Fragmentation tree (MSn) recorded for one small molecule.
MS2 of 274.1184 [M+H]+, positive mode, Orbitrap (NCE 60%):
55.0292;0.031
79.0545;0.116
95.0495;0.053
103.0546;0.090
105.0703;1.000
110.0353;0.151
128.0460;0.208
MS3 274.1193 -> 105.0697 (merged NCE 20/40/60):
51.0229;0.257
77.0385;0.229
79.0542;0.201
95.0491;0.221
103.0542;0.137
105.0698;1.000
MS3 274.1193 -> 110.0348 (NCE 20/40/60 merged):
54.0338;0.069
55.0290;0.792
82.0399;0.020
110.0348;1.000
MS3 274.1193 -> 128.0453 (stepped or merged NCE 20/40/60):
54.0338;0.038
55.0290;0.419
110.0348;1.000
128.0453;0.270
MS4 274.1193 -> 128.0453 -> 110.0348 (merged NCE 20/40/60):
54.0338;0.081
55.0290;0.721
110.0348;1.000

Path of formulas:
C14H16N3O3+ -(C6H7N3O3)-> C8H9+
C14H16N3O3+ -(C10H12O2)-> C4H4N3O+
C14H16N3O3+ -(C10H10O)-> C4H6N3O2+ -(H2O)-> C4H4N3O+
{"formula": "C14H15N3O3", "smiles": "COC(=O)c1[nH]ncc1NC(=O)C(C)c1ccccc1", "name": "methyl 4-[(2S)-2-phenylpropanamido]-1H-pyrazole-3-carboxylate"}
